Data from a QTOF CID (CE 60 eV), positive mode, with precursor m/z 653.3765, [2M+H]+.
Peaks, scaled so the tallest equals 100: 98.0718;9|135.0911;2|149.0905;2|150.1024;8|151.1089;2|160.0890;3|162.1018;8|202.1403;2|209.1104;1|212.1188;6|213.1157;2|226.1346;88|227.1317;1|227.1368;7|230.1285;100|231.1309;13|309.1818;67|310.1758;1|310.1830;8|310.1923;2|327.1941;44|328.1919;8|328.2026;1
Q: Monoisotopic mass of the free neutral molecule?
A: 326.1855
Q: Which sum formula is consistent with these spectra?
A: C17H22N6O
Q: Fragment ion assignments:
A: 327.1941 C17H23N6O+; 309.1818 C17H21N6+; 230.1285 C13H16N3O+; 226.1346 C14H16N3+; 98.0718 C4H8N3+
Q: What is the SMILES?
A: Cc1cc(C)c(C#N)c(N2CCCC(O)(Cc3nncn3C)C2)n1
